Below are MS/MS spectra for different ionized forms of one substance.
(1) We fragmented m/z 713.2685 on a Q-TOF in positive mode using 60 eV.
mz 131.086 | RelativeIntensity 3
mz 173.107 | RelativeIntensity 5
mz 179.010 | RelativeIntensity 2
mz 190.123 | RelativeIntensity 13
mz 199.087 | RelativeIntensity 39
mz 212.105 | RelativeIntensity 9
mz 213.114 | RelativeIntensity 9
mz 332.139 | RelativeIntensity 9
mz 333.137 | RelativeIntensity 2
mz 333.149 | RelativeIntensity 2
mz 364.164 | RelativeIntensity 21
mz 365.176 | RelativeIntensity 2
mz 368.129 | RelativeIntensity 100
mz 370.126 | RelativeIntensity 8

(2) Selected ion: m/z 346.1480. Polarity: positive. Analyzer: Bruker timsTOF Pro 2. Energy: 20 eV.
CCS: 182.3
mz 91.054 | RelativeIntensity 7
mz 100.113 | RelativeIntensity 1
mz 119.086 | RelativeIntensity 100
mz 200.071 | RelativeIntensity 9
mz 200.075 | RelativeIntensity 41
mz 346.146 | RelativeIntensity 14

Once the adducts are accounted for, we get 345.1396 from 713.2685 as [2M+Na]+, 345.1407 from 346.1480 as [M+H]+.
- what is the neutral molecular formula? C19H23NO3S
- Identify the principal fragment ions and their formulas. from the [2M+Na]+ precursor, 368.129 C19H23NNaO3S+, 212.105 C12H15NNaO+, 190.123 C12H16NO+, 131.086 C10H11+
- SMILES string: CC(C)(C(=O)NCCS(=O)(=O)Cc1ccccc1)c1ccccc1
- Identify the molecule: 2-methyl-2-phenyl-N-(2-phenylmethanesulfonylethyl)propanamide
